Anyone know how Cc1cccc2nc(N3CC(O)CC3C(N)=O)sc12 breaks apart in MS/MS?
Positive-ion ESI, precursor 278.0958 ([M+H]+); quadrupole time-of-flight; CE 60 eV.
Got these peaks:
mz,Relative
77.0394,0.13
79.0556,0.14
91.0552,0.08
121.0115,0.22
123.0271,0.66
148.0224,0.25
149.0300,0.27
150.0376,0.69
162.0381,0.11
163.0460,0.23
164.0471,0.26
173.0302,0.39
176.0538,0.13
177.0494,0.47
187.0461,0.30
188.0529,0.46
189.0493,0.61
200.0414,0.37
214.0563,0.08
215.0648,1.00
CCS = 159.5
